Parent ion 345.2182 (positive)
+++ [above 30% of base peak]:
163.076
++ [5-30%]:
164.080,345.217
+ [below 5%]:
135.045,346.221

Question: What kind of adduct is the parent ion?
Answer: [M+H]+
Question: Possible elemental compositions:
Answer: C11H30FN6O3P (+2.4 ppm), C20H28N2O3 (+2.7 ppm), C16H32F3O2P (+5.0 ppm), C17H32N2O3S (-7.1 ppm); 27 CHNOPSFCl formulas within 10 ppm
Question: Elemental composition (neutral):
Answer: C20H28N2O3
Question: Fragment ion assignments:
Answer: 163.076 C10H11O2+
Question: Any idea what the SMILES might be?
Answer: O=C(C1CCCC1)N1CCC(NCc2cccc3c2OCCCO3)C1
Question: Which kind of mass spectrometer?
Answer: Bruker timsTOF Pro 2
Question: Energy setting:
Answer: 20 eV
Question: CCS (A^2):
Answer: 186.1
